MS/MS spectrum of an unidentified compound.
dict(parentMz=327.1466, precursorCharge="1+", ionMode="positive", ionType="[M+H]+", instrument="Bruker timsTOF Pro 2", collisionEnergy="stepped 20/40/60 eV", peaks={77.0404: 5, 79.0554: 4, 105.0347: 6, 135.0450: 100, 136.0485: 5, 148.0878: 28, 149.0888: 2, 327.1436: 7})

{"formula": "C17H18N4O3", "smiles": "O=C(CN1CCc2cncnc2C1)NCc1ccc2c(c1)OCO2", "name": "N-[(1,3-dioxaindan-5-yl)methyl]-2-{5H,6H,7H,8H-pyrido[3,4-d]pyrimidin-7-yl}acetamide"}
